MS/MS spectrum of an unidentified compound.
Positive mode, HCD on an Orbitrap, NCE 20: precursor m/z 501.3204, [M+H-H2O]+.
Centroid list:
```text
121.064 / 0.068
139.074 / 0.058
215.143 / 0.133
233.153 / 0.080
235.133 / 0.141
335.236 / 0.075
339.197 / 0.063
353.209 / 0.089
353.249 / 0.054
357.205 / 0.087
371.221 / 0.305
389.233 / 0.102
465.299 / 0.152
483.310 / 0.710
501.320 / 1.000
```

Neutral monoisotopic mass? 518.3244. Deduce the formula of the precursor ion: C30H45O6+. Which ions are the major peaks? 483.310 C30H43O5+, 465.299 C30H41O4+, 371.221 C23H31O4+, 235.133 C14H19O3+, 215.143 C15H19O+. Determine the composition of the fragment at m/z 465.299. C30H41O4+. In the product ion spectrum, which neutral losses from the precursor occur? H2O (water) to 483.310; H4O2 (two waters) to 465.299. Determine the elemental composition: C30H46O7. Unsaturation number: 8. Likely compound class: Lipids and lipid-like molecules / Prenol lipids. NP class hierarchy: Terpenoids; Triterpenoids; Lanostane, Tirucallane and Euphane triterpenoids. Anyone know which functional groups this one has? carboxylic acid; ketone; alcohol; steroid-type tetracycle. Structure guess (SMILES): CC(CC(=O)CC(C)C1CC(O)C2(C)C3=C(C(=O)CC12C)C1(C)CCC(O)C(C)(C)C1CC3O)C(=O)O. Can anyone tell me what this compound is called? Ganoderic Acid C2.
